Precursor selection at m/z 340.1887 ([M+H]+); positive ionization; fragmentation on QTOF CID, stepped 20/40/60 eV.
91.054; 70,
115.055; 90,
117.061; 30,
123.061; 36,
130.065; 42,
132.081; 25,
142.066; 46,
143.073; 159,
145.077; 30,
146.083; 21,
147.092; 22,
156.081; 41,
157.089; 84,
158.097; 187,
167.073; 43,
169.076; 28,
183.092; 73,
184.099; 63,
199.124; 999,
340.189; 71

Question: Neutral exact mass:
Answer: 339.1808
Question: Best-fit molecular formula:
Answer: C17H21N7O
Question: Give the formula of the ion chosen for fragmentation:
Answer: C17H22N7O+
Question: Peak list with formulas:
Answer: 199.124 C13H15N2+, 184.099 C12H12N2+, 183.092 C12H11N2+, 167.073 C12H9N+, 91.054 C7H7+
Question: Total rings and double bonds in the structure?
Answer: 11
Question: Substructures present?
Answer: amide, benzene ring, pyrazole
Question: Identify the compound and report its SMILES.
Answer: Cc1ccccc1-n1nc(C)c(CN(C)C(=O)Cn2cnnn2)c1C
